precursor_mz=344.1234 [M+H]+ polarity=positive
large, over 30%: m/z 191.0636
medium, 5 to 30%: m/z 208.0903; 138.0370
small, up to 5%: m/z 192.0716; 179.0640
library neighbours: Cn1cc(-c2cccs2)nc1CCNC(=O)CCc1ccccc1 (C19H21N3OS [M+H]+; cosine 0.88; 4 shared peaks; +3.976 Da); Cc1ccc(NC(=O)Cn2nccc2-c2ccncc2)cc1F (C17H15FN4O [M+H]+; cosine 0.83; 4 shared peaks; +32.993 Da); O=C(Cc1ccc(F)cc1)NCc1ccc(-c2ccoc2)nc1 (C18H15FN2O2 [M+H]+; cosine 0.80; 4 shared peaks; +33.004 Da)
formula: C18H18FN3OS
fragments: 208.0903 C10H14N3S+, 191.0636 C10H11N2S+, 179.0640 C9H11N2S+
smiles: Cn1cc(-c2cccs2)nc1CCNC(=O)Cc1ccc(F)cc1
instrument: Orbitrap ID-X
collision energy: NCE 45%
